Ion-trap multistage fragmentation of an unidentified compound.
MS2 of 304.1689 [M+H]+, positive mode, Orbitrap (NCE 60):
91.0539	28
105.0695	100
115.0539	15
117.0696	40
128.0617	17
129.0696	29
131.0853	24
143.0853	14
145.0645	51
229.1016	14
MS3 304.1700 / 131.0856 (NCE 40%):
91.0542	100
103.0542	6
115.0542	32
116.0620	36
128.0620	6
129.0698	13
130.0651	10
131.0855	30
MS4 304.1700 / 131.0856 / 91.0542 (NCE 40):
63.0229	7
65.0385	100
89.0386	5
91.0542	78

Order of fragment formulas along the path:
C21H22NO+, minus C11H11NO gives C10H11+, minus C3H4 gives C7H7+
Q: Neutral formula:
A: C21H21NO
Q: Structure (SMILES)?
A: Cc1ccc(C=C2CNCC(=Cc3ccc(C)cc3)C2=O)cc1
Q: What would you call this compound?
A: Ubiquitin Isopeptidase Inhibitor II, F6
